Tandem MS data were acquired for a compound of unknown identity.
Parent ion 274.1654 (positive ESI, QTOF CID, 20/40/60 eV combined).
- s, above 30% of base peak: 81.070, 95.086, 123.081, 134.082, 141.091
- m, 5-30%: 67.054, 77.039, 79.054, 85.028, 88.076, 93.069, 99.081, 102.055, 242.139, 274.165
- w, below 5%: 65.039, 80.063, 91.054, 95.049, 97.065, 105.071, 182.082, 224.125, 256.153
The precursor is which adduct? [M+H]+
What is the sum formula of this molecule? C13H23NO5
What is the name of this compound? 2-[N-(2-methoxyethyl)-3-(5-methyloxolan-2-yl)propanamido]acetic acid
Which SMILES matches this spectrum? COCCN(CC(=O)O)C(=O)CCC1CCC(C)O1
